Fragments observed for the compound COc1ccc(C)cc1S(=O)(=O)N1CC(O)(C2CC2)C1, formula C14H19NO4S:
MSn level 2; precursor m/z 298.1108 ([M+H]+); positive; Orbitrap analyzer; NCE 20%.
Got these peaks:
93.070[35%] "C7H9+"
94.065[28%] "C6H8N+"
95.073[10%] "C6H9N+"
121.065[9%] "C8H9O+"
135.080[25%]
137.060[17%]
139.021[12%] "C7H7OS+"
169.032[36%] "C8H9O2S+"
185.027[54%] "C8H9O3S+"
203.037[100%]
216.139[8%]
280.100[10%] "C14H18NO3S+"
